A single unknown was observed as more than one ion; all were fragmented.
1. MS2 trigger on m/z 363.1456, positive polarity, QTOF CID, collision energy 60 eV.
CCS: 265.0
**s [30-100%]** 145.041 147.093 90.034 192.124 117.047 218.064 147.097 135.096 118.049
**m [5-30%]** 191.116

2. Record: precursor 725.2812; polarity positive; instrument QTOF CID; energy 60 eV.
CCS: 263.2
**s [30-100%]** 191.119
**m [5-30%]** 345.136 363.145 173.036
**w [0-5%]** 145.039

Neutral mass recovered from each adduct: 362.1383 from 363.1456 as [M+H]+, 362.1370 from 725.2812 as [2M+H]+.
Formula:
C20H18N4O3
Interpreted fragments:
from the [M+H]+ precursor, 147.093 C9H11N2+, 145.041 C8H5N2O+, 117.047 C7H5N2+, 90.034 C6H4N+
Enter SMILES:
O=C(Nc1cccc(N2CCCCC2=O)c1)c1n[nH]c2ccccc2c1=O
